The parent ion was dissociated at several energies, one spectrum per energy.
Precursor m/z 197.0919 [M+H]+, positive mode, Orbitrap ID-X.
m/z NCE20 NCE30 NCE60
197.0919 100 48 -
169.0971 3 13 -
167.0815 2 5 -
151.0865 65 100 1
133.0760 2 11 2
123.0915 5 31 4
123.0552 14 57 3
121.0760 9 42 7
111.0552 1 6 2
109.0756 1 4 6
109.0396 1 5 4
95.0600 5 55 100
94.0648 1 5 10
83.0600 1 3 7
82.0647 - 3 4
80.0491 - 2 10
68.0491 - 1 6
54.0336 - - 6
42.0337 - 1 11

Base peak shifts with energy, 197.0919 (C9H13N2O3+) first, then 95.0600 (C5H7N2+) at the top of the ramp.
- Elemental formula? C9H12N2O3
- What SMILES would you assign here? Cn1cc(C2CCOC2C(=O)O)cn1
